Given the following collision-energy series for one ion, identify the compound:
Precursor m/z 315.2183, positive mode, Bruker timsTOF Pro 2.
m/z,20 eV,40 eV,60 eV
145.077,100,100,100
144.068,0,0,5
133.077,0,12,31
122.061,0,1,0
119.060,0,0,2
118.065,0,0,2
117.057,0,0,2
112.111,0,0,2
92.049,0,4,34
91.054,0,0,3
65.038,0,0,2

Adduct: [M+H]+
Formula: C18H26N4O
Smiles: CCC1CN(C(C)=O)CCC1NCc1cnc2cc(C)ccn12
Name: 1-{3-ethyl-4-[({7-methylimidazo[1,2-a]pyridin-3-yl}methyl)amino]piperidin-1-yl}ethan-1-one
